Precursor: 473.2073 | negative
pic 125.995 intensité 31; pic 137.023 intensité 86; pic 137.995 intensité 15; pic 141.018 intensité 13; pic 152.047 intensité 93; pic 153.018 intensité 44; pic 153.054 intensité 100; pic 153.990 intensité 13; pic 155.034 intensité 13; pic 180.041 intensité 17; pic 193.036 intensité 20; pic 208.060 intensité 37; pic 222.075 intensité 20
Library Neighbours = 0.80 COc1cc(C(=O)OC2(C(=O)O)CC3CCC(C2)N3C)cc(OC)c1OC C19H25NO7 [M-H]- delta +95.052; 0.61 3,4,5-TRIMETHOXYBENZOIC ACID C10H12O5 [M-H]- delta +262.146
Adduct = [M-H]-
Neutral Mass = 474.2155
Formula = C28H30N2O5
Smiles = c1(C(c2ccc(OC)cc2)N(CC)C(=O)c2cc(OC)c(OC)c(OC)c2)c[nH]c2ccccc12
Instrument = Orbitrap ID-X
Collision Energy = NCE 60
